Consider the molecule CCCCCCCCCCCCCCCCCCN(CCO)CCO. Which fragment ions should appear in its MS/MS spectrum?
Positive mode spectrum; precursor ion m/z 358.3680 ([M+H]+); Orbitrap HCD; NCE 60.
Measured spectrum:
# mass;height;annotation
41.039;156;C3H5+
44.049;264;C2H6N+
57.070;660;C4H9+
70.065;999;C4H8N+
71.085;185;C5H11+
88.076;867;C4H10NO+
102.091;196;C5H12NO+
106.086;258;C4H12NO2+
